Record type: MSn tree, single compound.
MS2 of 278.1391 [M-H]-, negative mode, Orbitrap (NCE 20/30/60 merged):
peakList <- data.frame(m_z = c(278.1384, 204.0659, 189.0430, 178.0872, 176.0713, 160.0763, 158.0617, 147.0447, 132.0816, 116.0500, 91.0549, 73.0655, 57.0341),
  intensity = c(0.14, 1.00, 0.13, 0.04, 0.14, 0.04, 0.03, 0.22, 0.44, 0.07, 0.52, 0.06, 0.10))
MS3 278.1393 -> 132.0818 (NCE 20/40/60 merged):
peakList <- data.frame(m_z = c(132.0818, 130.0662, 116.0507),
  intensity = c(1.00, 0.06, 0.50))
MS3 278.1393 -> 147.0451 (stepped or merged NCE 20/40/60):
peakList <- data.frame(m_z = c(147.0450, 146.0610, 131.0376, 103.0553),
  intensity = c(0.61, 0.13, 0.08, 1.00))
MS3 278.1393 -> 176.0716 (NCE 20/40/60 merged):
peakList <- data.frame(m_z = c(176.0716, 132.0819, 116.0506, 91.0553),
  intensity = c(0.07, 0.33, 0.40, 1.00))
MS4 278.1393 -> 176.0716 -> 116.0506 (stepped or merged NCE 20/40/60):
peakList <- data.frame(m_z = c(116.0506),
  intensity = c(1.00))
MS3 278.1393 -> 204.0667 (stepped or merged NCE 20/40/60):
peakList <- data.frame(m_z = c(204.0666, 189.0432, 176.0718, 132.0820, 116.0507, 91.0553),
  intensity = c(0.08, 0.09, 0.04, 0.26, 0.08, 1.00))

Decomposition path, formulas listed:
C15H20NO4- -(C6H10O4)-> C9H10N-
C15H20NO4- -(C6H13NO2)-> C9H7O2-
C15H20NO4- -(C5H10O2)-> C10H10NO2- -(C2H4O2)-> C8H6N-
C15H20NO4- -(C4H10O)-> C11H10NO3-
Candidate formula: C15H21NO4
What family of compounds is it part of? Organic acids and derivatives > Carboxylic acids and derivatives
SMILES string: CN(C(=O)OC(C)(C)C)C(Cc1ccccc1)C(=O)O
So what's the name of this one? Boc-N-Me-Phe-OH
